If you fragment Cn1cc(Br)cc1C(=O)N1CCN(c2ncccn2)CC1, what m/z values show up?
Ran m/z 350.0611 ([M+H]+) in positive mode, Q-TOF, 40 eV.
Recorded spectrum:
m/z 185.9555   100 / 157.9607   15 / 130.9496   4 / 79.0419   5 / 78.0338   6
Ion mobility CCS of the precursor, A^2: 175.3
